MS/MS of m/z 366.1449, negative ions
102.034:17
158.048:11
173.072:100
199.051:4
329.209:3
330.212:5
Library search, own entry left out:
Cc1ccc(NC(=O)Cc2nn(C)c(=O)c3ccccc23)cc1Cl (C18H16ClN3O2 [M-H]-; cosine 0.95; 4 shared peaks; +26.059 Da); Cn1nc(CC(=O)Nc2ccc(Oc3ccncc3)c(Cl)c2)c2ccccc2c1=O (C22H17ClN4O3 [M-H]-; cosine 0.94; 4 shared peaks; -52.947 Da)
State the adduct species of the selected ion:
[M-H]-
Monoisotopic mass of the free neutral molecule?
367.1532
Candidate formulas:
C20H21N3O4 (-2.8 ppm), C8H18F5N9O2 (+4.9 ppm), C13H21ClF3N7 (+6.2 ppm), C16H28F2NO2PS (-6.7 ppm); 74 CHNOPSFCl formulas within 10 ppm
What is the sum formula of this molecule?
C20H21N3O4
What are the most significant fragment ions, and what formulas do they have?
173.072 C10H9N2O-; 158.048 C9H6N2O-; 102.034 C7H4N-
Can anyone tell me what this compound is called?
N-(4,5-dimethoxy-2-methylphenyl)-2-(3-methyl-4-oxo-3,4-dihydrophthalazin-1-yl)acetamide
What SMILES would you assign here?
COc1cc(C)c(NC(=O)Cc2nn(C)c(=O)c3ccccc23)cc1OC
MS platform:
Bruker timsTOF Pro 2
CE:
20/40/60 eV combined
CCS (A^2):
203.2
